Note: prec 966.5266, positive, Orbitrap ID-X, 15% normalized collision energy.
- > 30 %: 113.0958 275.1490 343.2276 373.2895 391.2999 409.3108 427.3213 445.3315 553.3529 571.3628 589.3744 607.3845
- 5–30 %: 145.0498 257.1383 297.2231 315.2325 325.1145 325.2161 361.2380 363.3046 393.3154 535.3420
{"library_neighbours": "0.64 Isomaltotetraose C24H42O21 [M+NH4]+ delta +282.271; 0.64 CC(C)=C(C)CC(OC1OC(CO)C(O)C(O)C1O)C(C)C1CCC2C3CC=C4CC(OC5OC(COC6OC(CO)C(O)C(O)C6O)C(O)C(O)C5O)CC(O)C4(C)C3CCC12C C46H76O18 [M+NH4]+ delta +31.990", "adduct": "[M+NH4]+", "formula": "C46H76O20", "precursor_ion": "C46H80NO20+", "class": "Steroids and steroid derivatives / Steroidal glycosides", "groups": "alcohol, glycoside, epoxide, steroid-type tetracycle", "smiles": "CC(C)=C(C)CC(O)C(C)C1CCC2C3C4OC4C4(O)CC(OC5OC(CO)C(OC6OC(CO)C(OC7OC(CO)C(O)C(O)C7O)C(O)C6O)C(O)C5O)CC(O)C4(C)C3CCC12C"}
